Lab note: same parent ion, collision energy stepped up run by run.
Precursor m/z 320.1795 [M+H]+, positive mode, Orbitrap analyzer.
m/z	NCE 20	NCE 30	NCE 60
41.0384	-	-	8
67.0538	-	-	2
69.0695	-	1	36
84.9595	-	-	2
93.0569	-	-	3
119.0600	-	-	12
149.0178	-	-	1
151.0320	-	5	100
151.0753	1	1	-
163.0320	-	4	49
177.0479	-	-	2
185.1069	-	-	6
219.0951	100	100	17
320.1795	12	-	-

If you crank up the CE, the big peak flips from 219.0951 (C12H15N2S+) to 151.0320 (C7H7N2S+).
FRAGMENTS: 219.0951 C12H15N2S+; 163.0320 C8H7N2S+; 151.0320 C7H7N2S+; 119.0600 C7H7N2+; 69.0695 C5H9+
FORMULA: C17H25N3OS
SMILES: C1CCN(c2ccccc2NC(=S)NC(=O)CCCC)CC1
